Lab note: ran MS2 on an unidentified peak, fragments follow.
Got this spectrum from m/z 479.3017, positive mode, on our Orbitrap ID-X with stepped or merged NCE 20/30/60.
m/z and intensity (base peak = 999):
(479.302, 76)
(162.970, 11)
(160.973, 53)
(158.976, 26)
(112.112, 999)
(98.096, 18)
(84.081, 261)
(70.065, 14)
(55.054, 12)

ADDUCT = [M+H]+
FORMULA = C28H38N4O3
SMILES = COc1cc2c(NC3CCN(C)CC3)cc(-c3ccc(C)o3)nc2cc1OCCCN1CCCC1
